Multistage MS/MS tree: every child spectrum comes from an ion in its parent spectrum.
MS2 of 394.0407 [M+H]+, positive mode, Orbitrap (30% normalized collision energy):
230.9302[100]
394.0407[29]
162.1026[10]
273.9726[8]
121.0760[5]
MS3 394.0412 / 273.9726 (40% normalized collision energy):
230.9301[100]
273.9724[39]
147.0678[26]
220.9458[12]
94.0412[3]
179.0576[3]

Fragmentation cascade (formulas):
C16H17IN3O+, minus C7H8N2 gives C9H9INO+
{"formula": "C16H16IN3O", "name": "1-(3-iodobenzoyl)-4-pyridin-2-ylpiperazine", "smiles": "O=C(c1cccc(I)c1)N1CCN(c2ccccn2)CC1"}
